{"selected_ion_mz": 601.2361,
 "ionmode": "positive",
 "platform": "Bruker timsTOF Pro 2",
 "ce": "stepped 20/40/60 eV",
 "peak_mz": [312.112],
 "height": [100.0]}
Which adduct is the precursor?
[2M+Na]+
Neutral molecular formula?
C15H16FN3O2
Write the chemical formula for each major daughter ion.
312.112 C15H16FN3NaO2+
